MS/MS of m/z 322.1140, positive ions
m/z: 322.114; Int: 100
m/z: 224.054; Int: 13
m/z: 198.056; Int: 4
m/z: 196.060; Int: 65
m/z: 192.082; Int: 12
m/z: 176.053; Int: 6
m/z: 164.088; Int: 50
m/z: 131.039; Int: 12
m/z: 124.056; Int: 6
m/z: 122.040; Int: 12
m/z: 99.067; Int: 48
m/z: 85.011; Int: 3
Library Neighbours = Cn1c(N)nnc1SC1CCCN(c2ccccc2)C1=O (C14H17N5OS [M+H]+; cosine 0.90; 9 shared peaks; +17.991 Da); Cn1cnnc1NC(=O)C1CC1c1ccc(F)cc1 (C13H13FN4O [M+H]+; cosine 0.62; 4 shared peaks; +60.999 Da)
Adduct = [M+H]+
Formula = C14H16FN5OS
Rdbe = 9
Smiles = c1ccc(F)c(N2CCCC(Sc3nnc(N)n3C)C2=O)c1
Instrument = Bruker timsTOF Pro 2
Collision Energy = 20/40/60 eV combined
Ccs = 172.3
